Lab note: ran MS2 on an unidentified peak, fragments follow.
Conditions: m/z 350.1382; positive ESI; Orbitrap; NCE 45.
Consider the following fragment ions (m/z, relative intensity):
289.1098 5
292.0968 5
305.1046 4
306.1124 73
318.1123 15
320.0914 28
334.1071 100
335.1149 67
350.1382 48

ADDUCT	[M]+
FORMULA	C21H20NO4+
NAME	13-Methylberberine
SMILES	COc1ccc2c(C)c3[n+](cc2c1OC)CCc1cc2c(cc1-3)OCO2
